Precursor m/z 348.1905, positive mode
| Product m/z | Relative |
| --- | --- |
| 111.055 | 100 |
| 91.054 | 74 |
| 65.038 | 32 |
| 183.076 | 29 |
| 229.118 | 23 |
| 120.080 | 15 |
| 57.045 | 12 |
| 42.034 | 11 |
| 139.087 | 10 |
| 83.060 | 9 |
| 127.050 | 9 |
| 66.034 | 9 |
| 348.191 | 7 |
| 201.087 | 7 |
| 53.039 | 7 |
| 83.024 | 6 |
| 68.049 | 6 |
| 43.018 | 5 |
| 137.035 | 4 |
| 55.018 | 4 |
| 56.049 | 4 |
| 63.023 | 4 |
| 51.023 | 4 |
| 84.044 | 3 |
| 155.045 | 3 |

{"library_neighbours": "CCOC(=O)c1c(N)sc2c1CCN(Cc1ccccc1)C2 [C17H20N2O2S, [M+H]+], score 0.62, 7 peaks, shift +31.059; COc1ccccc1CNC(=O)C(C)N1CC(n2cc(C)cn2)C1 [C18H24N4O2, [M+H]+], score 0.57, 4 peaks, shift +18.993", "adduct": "[M+H]+", "formula": "C18H25N3O4", "precursor_ion": "C18H26N3O4+", "smiles": "CCOC(=O)NN=C1CCN(Cc2ccccc2)CC1C(=O)OCC", "instrument": "Orbitrap ID-X, MSn scans merged into one pseudo-MS2", "collision_energy": "stepped or merged NCE 15/20/30/40/60"}
